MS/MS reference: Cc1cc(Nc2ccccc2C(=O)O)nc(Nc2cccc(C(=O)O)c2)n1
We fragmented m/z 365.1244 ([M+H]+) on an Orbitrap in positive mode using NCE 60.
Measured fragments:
**abundant, over 30%** 144.044,162.055,185.071,260.081,301.108 [C18H13N4O+],306.087
**less abundant, 5 to 30%** 116.049,186.055
